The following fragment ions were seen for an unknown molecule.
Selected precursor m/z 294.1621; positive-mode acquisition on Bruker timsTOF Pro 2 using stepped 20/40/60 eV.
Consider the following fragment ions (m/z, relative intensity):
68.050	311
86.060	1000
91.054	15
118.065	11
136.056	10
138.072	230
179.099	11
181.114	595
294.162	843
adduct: [M+H]+
precursor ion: C15H21FN3O2+
fragments: 181.114 C10H14FN2+; 138.072 C8H9FN+; 86.060 C4H8NO+; 68.050 C4H6N+
formula: C15H20FN3O2
rdbe: 7
smiles: O=C(C1CC(O)CN1)N1CCN(c2ccccc2F)CC1
name: (3R,5S)-5-[4-(2-fluorophenyl)piperazine-1-carbonyl]pyrrolidin-3-ol
